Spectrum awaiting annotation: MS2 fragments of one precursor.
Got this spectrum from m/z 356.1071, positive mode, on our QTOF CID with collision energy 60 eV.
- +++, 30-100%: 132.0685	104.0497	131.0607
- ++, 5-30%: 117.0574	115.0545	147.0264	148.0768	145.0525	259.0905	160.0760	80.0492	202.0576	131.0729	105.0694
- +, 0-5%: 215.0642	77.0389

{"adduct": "[M+H]+", "formula": "C18H17N3O3S", "smiles": "CC1(C)C(=O)Nc2ccc(S(=O)(=O)Nc3cccc4cc[nH]c34)cc21"}
